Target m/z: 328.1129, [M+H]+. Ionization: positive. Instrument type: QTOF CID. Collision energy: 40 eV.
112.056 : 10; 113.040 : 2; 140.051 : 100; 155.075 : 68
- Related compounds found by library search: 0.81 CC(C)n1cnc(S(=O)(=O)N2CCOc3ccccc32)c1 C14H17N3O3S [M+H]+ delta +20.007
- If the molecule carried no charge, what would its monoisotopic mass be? 327.1053
- Which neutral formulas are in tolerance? C14H15F6NO (-0.5 ppm), C14H18FN3O3S (+1.0 ppm), C10H17F3N5O2P (-4.8 ppm); 56 CHNOPSFCl formulas within 10 ppm
- Top-ranked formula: C14H18FN3O3S
- What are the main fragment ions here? 140.051 C7H7FNO+, 112.056 C6H7FN+
- Functional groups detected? methoxy; aniline nitrogen; sulfonamide; benzene ring; imidazole; aryl fluoride
- Candidate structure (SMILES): COc1cc(F)ccc1N(C)S(=O)(=O)c1cn(C(C)C)cn1
